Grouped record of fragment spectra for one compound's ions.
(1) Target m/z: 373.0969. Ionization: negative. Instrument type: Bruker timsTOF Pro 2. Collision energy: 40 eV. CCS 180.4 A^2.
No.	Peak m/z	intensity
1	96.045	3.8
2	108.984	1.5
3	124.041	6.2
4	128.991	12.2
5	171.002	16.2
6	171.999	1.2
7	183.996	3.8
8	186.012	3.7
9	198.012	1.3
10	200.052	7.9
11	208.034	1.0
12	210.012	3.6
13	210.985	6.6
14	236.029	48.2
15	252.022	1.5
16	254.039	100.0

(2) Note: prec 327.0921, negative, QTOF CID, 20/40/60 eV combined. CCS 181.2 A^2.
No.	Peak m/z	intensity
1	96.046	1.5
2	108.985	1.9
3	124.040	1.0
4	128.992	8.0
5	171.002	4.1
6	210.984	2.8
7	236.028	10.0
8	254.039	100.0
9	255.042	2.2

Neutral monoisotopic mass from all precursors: 328.0987 from 373.0969 as [M+HCOO]-, 328.0994 from 327.0921 as [M-H]-.
Question: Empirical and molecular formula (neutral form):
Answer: C15H18ClFN2O3
Question: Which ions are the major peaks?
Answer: from the [M-H]- precursor, 254.039 C12H10ClFNO2-; 236.028 C12H8ClFNO-; 171.002 C8H5ClFO-; 128.992 C6H3ClF-
Question: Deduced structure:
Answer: CNC(=O)CC1(O)CCCN(C(=O)c2ccc(Cl)c(F)c2)C1
